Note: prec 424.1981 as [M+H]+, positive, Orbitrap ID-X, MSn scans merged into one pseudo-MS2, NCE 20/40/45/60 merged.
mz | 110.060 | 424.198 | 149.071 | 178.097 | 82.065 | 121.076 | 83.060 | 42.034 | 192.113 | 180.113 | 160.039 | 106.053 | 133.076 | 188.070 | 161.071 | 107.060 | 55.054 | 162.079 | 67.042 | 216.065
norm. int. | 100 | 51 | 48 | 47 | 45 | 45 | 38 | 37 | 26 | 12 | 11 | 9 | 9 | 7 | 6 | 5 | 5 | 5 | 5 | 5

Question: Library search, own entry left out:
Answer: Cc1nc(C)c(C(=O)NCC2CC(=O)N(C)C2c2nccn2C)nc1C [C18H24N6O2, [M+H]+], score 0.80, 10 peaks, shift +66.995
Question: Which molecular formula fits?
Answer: C22H25N5O4
Question: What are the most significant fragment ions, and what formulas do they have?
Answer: 192.113 C10H14N3O+, 178.097 C9H12N3O+, 149.071 C8H9N2O+, 121.076 C7H9N2+, 110.060 C6H8NO+, 83.060 C4H7N2+, 82.065 C5H8N+, 42.034 C2H4N+
Question: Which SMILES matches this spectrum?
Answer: CN1C(=O)CC(CNC(=O)CCCN2C(=O)c3ccccc3C2=O)C1c1nccn1C
